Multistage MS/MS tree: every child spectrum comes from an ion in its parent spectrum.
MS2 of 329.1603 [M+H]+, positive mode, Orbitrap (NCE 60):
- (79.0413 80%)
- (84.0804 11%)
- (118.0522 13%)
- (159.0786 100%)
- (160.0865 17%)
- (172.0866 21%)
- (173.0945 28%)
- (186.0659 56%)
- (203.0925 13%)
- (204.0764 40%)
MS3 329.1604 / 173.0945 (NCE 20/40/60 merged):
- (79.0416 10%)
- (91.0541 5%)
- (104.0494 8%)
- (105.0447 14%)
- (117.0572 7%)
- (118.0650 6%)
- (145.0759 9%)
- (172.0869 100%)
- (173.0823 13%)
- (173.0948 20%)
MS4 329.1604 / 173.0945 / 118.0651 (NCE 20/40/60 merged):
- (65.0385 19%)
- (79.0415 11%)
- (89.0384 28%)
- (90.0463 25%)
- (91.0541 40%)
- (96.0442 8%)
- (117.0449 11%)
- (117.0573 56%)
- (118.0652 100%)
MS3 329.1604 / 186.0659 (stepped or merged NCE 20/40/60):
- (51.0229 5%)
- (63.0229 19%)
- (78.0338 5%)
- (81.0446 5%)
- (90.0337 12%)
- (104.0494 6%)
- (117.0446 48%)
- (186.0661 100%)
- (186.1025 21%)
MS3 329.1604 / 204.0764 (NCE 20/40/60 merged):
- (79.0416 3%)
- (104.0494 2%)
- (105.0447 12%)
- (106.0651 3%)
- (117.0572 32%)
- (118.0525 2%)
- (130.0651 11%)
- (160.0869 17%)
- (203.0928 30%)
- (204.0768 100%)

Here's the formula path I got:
C17H21N4O3+, minus C7H10NO3 gives C10H11N3+, minus C2H3N2 gives C8H8N+
C17H21N4O3+, minus C7H13NO2 gives C10H8N3O+
C17H21N4O3+, minus C7H11NO gives C10H10N3O2+
FORMULA	C17H20N4O3
SMILES	Cn1nc(-c2ccncc2)cc1C(=O)N1CCCCC1CC(=O)O
